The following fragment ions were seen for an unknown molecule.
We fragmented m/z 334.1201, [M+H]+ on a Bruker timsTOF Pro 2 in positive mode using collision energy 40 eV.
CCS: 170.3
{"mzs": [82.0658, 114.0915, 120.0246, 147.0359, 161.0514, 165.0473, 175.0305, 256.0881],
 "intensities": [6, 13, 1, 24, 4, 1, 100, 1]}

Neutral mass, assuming [M+H]+: 334.1201 - 1.0073 = 333.1128 Da.
At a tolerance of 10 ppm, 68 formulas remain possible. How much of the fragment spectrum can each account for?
C16H16FN3O4 +1.0 ppm, 100%
C10H20N7O2PS -2.6 ppm, 100%
C10H17FN7O3P +4.1 ppm, 100%
Equal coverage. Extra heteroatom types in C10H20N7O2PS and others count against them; C16H16FN3O4 stands (+1.0 ppm, RDBE 10).
Taking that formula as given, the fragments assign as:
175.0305 C9H4FN2O+, loss of C7H13NO3
147.0359 C8H4FN2+, loss of C8H13NO4
114.0915 C6H12NO+, loss of C10H5FN2O3
82.0658 C5H8N+, loss of C11H9FN2O4
For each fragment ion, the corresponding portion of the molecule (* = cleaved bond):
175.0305 *C(=O)c1cc(F)cc2nccnc12
147.0359 *c1cc(F)cc2nccnc12
114.0915 *N1CCCC1(*)COC
Match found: C16H16FN3O4 / COCC1(C(=O)O)CCCN1C(=O)c1cc(F)cc2nccnc12
